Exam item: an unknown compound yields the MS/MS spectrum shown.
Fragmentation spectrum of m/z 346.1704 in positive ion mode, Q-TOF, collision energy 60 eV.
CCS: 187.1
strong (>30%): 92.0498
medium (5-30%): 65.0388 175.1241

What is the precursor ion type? [M+H]+. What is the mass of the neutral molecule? 345.1623. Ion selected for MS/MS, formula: C17H24N5OS+. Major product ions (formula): 175.1241 C11H15N2+, 92.0498 C6H6N+, 65.0388 C5H5+. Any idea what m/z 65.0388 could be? C5H5+. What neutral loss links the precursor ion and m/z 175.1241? C6H9N3OS. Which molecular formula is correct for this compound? C17H23N5OS. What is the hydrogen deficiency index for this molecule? 9. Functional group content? amide, tertiary amine, pyridine, piperidine. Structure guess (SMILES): CCCc1nnc(NC(=O)C2CCCCN2Cc2cccnc2)s1.
